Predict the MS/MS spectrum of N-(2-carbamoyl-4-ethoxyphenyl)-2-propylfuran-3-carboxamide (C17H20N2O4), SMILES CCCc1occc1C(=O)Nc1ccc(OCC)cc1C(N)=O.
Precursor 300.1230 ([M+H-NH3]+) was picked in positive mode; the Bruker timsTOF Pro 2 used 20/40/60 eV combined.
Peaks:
79.0549:7[C6H7+] 81.0342:4[C5H5O+] 81.0704:7[C6H9+] 91.0546:9[C7H7+] 106.0291:28[C6H4NO+] 108.0209:4[C6H4O2+] 109.0288:11[C6H5O2+] 109.0651:4[C7H9O+] 137.0603:40[C8H9O2+] 162.0191:18[C8H4NO3+] 190.0505:45[C10H8NO3+] 300.1234:100[C17H18NO4+]
